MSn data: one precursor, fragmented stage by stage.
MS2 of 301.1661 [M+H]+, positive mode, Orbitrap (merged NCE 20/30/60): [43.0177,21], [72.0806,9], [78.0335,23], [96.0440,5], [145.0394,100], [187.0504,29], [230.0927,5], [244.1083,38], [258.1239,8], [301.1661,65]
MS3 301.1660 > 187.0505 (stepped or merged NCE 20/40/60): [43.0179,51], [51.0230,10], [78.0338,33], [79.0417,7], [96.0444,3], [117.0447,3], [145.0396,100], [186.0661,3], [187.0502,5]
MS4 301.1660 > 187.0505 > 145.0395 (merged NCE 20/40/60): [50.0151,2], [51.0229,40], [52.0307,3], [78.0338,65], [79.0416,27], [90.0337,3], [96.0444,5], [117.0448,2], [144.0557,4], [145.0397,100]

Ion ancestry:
C16H21N4O2+ -(C6H14N2)-> C10H7N2O2+ -(C2H2O)-> C8H5N2O+
Which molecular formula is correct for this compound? C16H20N4O2. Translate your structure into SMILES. Cc1onc(-c2cccnc2)c1C(=O)N1CCCN(C)CC1.
